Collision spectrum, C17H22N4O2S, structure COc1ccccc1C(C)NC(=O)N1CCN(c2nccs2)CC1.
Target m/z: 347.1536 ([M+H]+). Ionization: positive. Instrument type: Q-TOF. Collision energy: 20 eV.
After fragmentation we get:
**>30%** 135.0810
**5-30%** 170.0751 213.0814
**<5%** 105.0703 196.0545
